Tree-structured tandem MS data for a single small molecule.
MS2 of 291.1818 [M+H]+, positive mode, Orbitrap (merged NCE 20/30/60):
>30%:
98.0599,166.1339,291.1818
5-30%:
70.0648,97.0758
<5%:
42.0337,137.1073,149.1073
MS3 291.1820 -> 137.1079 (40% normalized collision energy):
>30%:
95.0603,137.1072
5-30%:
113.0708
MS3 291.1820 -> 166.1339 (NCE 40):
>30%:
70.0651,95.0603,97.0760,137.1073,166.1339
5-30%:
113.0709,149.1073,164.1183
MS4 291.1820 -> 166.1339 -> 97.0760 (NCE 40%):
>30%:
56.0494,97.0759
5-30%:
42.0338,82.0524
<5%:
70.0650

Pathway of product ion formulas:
C15H23N4O2+ -(C7H10N2O2)-> C8H13N2+
C15H23N4O2+ -(C6H7NO2)-> C9H16N3+ -(C4H7N)-> C5H9N2+
Chemical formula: C15H22N4O2
Structural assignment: N1(C)C(=O)CCC1C(=O)N1CCCC(c2cc(C)[nH]n2)C1
